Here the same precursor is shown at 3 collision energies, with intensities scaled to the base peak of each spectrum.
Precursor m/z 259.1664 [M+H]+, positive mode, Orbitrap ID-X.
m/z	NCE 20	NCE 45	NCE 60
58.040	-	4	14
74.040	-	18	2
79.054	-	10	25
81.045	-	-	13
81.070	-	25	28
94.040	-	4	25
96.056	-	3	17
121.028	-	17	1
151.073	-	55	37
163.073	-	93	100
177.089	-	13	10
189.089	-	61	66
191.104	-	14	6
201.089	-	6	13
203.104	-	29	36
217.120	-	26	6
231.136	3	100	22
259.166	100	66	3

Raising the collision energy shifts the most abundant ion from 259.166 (C13H19N6+) to 163.073 (C6H7N6+).
1. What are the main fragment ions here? 231.136 C11H15N6+, 217.120 C10H13N6+, 203.104 C9H11N6+, 201.089 C9H9N6+, 191.104 C8H11N6+, 189.089 C8H9N6+, 177.089 C7H9N6+, 163.073 C6H7N6+
2. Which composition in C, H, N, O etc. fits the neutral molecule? C13H18N6
3. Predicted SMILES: CCn1c(-c2ccn[nH]2)nnc1N1CC2CCC2C1
